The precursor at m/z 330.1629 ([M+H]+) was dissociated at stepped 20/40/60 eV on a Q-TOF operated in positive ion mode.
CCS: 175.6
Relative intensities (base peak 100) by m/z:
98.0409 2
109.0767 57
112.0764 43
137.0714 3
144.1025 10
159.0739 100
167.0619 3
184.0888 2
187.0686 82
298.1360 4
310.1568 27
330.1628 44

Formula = C15H21F2N3O3
Smiles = COC(=O)C1CCC(NC(=O)Cc2c(C)nn(C(F)F)c2C)C1
